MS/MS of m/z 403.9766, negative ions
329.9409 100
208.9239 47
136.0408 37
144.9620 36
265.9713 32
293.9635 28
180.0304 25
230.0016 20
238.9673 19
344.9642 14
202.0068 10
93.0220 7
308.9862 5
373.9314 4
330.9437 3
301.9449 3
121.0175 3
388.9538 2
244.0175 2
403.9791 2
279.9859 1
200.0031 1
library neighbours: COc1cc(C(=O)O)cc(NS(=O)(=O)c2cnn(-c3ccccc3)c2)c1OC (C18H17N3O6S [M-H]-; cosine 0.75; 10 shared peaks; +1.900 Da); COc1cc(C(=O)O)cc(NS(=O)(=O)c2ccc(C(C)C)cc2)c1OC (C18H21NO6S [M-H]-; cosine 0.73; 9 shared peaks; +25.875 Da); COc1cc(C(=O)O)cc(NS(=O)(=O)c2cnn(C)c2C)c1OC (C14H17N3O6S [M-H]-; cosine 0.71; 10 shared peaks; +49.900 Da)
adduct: [M-H]-
candidate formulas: C15H13Cl2NO6S (-0.5 ppm), C10H6F2N7O5PS (-4.5 ppm), C15H8N3O7PS (+4.5 ppm), C10H9ClN7O5PS (+6.6 ppm); 209 CHNOPSFCl formulas within 10 ppm
formula: C15H13Cl2NO6S
precursor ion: C15H12Cl2NO6S-
smiles: O(C)c1cc(C(=O)O)cc(NS(=O)(=O)c2cc(Cl)ccc2Cl)c1OC
name: 3-(2,5-dichlorobenzenesulfonamido)-4,5-dimethoxybenzoic acid
instrument: Bruker timsTOF Pro 2
collision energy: 40 eV
ccs: 182.0
